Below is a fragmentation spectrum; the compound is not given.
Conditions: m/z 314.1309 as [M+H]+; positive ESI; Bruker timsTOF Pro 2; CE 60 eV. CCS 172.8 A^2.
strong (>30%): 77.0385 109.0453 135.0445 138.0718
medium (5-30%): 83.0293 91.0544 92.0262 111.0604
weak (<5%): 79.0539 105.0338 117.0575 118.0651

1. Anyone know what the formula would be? C17H16FN3O2
2. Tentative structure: COc1ccccc1-c1nnc(CNc2cccc(F)c2C)o1
